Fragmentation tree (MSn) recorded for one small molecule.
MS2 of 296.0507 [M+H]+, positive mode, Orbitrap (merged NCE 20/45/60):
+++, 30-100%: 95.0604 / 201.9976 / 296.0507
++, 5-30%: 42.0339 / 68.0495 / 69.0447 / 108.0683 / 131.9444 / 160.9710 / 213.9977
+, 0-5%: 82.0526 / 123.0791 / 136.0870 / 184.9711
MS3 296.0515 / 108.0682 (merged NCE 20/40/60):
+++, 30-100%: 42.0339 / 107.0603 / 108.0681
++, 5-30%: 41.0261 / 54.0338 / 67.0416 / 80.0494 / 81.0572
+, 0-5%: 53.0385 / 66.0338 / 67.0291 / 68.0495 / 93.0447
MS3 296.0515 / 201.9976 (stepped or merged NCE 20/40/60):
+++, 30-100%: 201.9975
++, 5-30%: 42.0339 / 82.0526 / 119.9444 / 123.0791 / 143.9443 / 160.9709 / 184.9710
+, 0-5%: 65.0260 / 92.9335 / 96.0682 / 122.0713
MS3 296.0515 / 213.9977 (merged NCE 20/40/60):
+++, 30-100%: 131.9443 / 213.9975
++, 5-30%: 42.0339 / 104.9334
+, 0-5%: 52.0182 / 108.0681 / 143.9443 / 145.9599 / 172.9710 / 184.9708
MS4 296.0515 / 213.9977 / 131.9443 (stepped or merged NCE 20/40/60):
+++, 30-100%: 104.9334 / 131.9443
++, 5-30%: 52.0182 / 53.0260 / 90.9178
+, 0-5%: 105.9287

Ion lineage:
C11H15BrN5+, minus C5H7BrN3 gives C6H8N2+
C11H15BrN5+, minus C5H6N2 gives C6H9BrN3+
C11H15BrN5+, minus C4H6N2 gives C7H9BrN3+
1. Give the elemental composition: C11H14BrN5
2. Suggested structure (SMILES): Cc1nc(C)c(Br)c(NCCc2ccn[nH]2)n1
